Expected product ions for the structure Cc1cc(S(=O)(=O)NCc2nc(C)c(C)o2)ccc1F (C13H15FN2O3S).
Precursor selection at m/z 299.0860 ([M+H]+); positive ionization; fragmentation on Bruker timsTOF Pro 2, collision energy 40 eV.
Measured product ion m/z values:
69.0346,2.1 / 109.0455,6.5 C7H6F+ / 110.0608,100.0
